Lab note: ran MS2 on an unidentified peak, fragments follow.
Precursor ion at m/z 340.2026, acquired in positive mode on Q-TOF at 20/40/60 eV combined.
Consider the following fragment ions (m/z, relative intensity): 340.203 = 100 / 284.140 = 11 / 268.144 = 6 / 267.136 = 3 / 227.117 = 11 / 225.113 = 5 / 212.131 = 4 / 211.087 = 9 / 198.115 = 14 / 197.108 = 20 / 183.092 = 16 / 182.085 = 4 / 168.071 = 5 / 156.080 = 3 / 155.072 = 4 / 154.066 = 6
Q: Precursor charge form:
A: [M+H]+
Q: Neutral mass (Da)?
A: 339.1947
Q: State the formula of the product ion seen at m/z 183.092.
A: C12H11N2+
Q: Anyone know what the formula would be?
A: C20H25N3O2
Q: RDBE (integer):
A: 10
Q: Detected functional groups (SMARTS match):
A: amide; aniline nitrogen; benzene ring; pyridine; morpholine
Q: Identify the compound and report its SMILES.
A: CN(C)c1ccc(-c2cncc(C(=O)N3CCOCC3(C)C)c2)cc1
